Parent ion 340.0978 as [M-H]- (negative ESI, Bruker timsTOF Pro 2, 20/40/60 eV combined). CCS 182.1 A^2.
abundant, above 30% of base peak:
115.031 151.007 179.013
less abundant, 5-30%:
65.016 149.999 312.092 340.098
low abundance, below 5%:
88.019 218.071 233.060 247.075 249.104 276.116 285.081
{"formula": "C17H16ClN5O", "fragments": "179.013 C7H4ClN4-", "smiles": "CCCc1ccccc1NC(=O)c1ccc(-n2cnnn2)cc1Cl"}
